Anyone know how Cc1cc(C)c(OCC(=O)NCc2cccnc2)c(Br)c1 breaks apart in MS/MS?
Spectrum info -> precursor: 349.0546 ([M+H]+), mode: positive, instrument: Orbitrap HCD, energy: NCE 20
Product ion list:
HIGH [above 30% of base peak]: 150.079 [C8H10N2O+]	349.054 [C16H18BrN2O2+]
MID [5-30%]: 107.060 [C6H7N2+]	161.060 [C10H9O2+]
LOW [below 5%]: 93.057 [C6H7N+]	109.076 [C6H9N2+]	162.067 [C10H10O2+]	270.137 [C16H18N2O2+]
